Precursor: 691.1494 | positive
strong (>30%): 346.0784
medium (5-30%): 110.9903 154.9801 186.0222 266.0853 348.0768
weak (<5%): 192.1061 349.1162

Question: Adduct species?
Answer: [2M+H]+
Question: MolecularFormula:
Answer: C14H19NO5S2
Question: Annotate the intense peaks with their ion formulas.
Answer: 266.0853 C13H16NO3S+; 192.1061 C8H18NO2S+; 186.0222 C7H8NO3S+; 154.9801 C6H3O3S+; 110.9903 C5H3OS+
Question: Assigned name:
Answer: 5-[(2-methanesulfonylcyclohexyl)(methyl)carbamoyl]thiophene-2-carboxylic acid
Question: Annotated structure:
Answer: CN(C(=O)c1ccc(C(=O)O)s1)C1CCCCC1S(C)(=O)=O
Question: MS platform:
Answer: Bruker timsTOF Pro 2
Question: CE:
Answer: 20/40/60 eV combined
Question: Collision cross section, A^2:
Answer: 241.3
